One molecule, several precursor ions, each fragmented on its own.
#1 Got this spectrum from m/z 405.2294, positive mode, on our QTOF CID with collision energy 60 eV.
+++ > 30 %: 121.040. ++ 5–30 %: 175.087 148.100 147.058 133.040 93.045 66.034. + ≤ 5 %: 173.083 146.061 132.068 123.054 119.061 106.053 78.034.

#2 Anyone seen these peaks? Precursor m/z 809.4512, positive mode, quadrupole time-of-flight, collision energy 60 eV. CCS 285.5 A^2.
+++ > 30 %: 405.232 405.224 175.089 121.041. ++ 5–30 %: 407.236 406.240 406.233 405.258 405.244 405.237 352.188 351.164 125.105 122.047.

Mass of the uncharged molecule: 404.2221 from 405.2294 as [M+H]+; 404.2220 from 809.4512 as [2M+H]+.
Based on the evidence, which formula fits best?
C24H28N4O2
What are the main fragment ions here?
from the [M+H]+ precursor, 175.087 C10H11N2O+, 148.100 C9H12N2+, 133.040 C7H5N2O+, 121.040 C6H5N2O+, 93.045 C5H5N2+
Putative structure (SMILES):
COc1ccc2[nH]cc(C3CCN(C(=O)c4ccc(NCC5CC5)nc4)CC3)c2c1
